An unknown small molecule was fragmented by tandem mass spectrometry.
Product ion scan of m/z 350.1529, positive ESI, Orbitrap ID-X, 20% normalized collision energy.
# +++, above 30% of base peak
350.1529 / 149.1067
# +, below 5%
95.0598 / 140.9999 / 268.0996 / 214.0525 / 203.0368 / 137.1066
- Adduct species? [M+H]+
- What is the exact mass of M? 349.1460
- What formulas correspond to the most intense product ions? 149.1067 C9H13N2+, 140.9999 C6H5O2S+, 95.0598 C5H7N2+
- Which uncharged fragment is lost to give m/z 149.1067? C8H11NO3S
- Which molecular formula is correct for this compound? C17H23N3O3S
- rdbe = 8
- Please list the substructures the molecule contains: sulfonamide, benzene ring, piperidine, pyrazole
- Assigned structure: CCOc1ccccc1S(=O)(=O)N1CCCC(c2cnn(C)c2)C1
